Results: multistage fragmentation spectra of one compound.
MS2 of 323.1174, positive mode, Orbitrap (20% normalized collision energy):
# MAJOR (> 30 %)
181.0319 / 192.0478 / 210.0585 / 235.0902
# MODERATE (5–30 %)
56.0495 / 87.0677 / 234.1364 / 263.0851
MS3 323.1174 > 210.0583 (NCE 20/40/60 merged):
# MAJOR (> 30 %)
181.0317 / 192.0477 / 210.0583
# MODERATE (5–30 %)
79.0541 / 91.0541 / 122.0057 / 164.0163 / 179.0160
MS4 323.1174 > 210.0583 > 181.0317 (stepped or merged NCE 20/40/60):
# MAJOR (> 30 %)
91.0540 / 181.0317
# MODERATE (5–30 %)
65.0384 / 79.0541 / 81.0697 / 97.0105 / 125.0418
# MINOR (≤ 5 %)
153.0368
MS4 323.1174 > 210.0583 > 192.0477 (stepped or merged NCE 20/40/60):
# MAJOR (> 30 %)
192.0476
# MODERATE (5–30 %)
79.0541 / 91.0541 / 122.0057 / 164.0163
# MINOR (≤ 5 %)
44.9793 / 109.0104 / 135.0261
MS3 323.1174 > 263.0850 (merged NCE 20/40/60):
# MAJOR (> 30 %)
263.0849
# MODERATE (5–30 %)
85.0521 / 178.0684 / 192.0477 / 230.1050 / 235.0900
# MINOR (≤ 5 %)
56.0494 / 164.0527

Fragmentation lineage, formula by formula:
C14H19N4O3S+ -(CH4N2O)-> C13H15N2O2S+
adduct: [M+H]+
formula: C14H18N4O3S
smiles: COCCNC(=O)Cn1nnc2sc3c(c2c1=O)CCCC3
